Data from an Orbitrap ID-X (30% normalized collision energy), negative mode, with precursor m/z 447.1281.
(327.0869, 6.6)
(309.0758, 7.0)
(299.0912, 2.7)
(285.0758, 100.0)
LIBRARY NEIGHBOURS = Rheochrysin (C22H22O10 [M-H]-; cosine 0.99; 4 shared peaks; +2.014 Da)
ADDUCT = [M-H]-
CANDIDATE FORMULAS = C22H24O10 (-3.5 ppm), C27H17FN4O2 (+4.1 ppm), C32H17FN2 (-4.9 ppm); 148 CHNOPSFCl formulas within 5 ppm
FORMULA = C22H24O10
PRECURSOR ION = C22H23O10-
SMILES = COc1ccc(C2CC(=O)c3c(O)cc(OC4OC(CO)C(O)C(O)C4O)cc3O2)cc1
NAME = Isosakuranin
REPORTED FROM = Prunus verecunda, Prunus leveilleana, Prunus serrulata, among others
